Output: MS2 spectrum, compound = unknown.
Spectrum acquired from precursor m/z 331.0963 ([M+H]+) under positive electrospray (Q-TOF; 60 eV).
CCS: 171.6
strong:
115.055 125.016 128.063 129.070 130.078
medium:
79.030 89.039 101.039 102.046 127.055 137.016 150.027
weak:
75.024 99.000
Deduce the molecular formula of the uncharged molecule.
C16H15ClN4O2
Output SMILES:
NC(=O)c1nccnc1C(=O)NCC1(c2ccccc2Cl)CC1
